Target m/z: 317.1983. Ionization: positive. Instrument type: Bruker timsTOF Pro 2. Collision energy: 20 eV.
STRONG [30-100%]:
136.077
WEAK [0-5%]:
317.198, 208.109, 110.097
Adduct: [M+H]+
Formula: C17H24N4O2
Precursor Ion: C17H25N4O2+
Rdbe: 8
Groups: amide
Smiles: CCc1c(C(=O)NC2CCC(Cc3nnc(C)o3)C2)ccn1C
